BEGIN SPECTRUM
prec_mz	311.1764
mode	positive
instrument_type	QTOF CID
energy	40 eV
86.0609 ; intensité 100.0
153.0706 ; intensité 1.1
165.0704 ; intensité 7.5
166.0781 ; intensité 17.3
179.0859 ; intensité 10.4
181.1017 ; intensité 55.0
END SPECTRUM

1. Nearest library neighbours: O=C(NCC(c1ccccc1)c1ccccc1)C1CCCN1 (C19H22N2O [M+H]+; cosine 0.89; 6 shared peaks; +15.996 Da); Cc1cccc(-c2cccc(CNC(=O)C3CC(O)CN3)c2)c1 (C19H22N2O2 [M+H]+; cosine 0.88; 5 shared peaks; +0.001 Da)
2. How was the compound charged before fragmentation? [M+H]+
3. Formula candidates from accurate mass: C16H23FN2O3 (-0.5 ppm), C19H22N2O2 (+3.2 ppm), C11H27ClN6S (-4.9 ppm), C16H26N2O2S (-7.7 ppm), C16H23F5 (-9.2 ppm); 26 CHNOPSFCl formulas within 10 ppm
4. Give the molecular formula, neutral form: C19H22N2O2
5. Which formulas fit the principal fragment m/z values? 181.1017 C14H13+, 179.0859 C14H11+, 166.0781 C13H10+, 165.0704 C13H9+, 86.0609 C4H8NO+
6. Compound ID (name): N-(2-{[1,1'-biphenyl]-4-yl}ethyl)morpholine-3-carboxamide
7. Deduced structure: O=C(NCCc1ccc(-c2ccccc2)cc1)C1COCCN1
